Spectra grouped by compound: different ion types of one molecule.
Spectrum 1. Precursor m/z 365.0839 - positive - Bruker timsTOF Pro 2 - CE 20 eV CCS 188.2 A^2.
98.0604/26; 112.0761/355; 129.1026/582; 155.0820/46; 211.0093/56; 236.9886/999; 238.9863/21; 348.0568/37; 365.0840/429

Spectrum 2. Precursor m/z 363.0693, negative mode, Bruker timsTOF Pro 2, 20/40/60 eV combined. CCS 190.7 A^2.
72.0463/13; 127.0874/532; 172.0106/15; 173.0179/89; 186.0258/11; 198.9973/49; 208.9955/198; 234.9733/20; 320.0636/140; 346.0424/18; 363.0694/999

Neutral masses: 364.0766 from 365.0839 as [M+H]+; 364.0766 from 363.0693 as [M-H]-.
formula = C16H17ClN4O2S
fragments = from the [M+H]+ precursor, 236.9886 C10H6ClN2OS+, 211.0093 C9H8ClN2S+, 155.0820 C7H11N2O2+, 129.1026 C6H13N2O+, 112.0761 C6H10NO+
smiles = s1c(Cl)ccc1-c1ccc(NC(=O)N(C)C2CC(C(N)=O)C2)cn1
name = (1s,3s)-3-({[6-(5-chlorothiophen-2-yl)pyridin-3-yl]carbamoyl}(methyl)amino)cyclobutane-1-carboxamide
